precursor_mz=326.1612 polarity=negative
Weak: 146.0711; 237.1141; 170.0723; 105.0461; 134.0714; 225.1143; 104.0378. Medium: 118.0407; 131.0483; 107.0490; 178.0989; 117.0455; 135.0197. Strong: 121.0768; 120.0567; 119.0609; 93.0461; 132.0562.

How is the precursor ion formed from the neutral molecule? [M-H]-
Formula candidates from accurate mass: C17H21N5O2 (-3.2 ppm), C11H26ClN5O4 (+3.5 ppm), C13H29NO6S (-9.4 ppm), C10H23F2N7OS (+9.8 ppm); 28 CHNOPSFCl formulas within 10 ppm
Suggest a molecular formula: C17H21N5O2
What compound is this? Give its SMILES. O=C(Nc1ccc(N2CCOCC2)cn1)c1[nH]nc2c1CCCC2
Which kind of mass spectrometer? Bruker timsTOF Pro 2
CE: 60 eV
CCS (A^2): 190.9
